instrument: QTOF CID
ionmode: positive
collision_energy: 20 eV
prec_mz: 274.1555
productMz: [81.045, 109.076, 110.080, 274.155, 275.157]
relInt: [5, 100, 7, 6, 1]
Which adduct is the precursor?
[M+H]+
Elemental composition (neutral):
C15H19N3O2
Which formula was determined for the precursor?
C15H20N3O2+
Identify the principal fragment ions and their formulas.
109.076 C6H9N2+, 81.045 C4H5N2+
rdbe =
8
Translate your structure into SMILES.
CCn1cc(CN(C)Cc2ccccc2C(=O)O)cn1
Identify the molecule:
2-({[(1-ethyl-1H-pyrazol-4-yl)methyl](methyl)amino}methyl)benzoic acid
